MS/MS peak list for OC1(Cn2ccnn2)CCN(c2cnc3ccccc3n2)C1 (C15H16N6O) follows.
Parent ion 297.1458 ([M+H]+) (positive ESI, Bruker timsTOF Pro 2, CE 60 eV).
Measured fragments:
# TALL (> 30 %)
102.035, 129.046 [C8H5N2+]
# MEDIUM (5–30 %)
75.024, 131.062 [C8H7N2+], 143.061 [C9H7N2+], 158.072 [C9H8N3+], 170.073 [C10H8N3+], 184.089 [C11H10N3+]
# SHORT (≤ 5 %)
77.040 [C6H5+], 104.050, 120.045, 144.068, 145.077, 168.070 [C11H8N2+], 169.076 [C11H9N2+], 172.088 [C10H10N3+], 210.103 [C13H12N3+], 212.119 [C13H14N3+]
CCS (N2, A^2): 166.2
